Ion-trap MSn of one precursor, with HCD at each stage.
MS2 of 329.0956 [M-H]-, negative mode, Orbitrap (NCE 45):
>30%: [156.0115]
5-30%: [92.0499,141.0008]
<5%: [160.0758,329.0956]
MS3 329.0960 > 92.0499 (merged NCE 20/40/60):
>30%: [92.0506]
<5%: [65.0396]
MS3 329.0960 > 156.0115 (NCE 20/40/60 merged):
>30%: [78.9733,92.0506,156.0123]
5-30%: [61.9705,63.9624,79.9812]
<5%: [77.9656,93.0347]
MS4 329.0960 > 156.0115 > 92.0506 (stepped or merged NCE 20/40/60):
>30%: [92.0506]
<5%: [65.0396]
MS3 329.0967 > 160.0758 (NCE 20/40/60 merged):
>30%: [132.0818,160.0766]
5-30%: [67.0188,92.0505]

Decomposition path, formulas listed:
C17H17N2O3S- -(C11H11NO3S)-> C6H6N-
C17H17N2O3S- -(C11H11NO)-> C6H6NO2S- -(O2S)-> C6H6N-
C17H17N2O3S- -(C7H7NO2S)-> C10H10NO-
{"formula": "C17H18N2O3S", "smiles": "C1(=O)CC(CNS(=O)(=O)c2ccccc2)CN1c1ccccc1"}
